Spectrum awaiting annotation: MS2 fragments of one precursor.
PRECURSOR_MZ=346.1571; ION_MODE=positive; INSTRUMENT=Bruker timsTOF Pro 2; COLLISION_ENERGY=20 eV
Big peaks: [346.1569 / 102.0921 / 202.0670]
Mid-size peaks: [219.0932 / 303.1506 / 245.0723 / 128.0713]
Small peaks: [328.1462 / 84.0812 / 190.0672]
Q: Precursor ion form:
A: [M+H]+
Q: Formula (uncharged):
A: C18H20FN3O3
Q: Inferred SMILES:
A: O=C(NCc1ccc(Oc2cccnc2)c(F)c1)N1CCCC1CO
Q: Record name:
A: (2R)-N-{[3-fluoro-4-(pyridin-3-yloxy)phenyl]methyl}-2-(hydroxymethyl)pyrrolidine-1-carboxamide
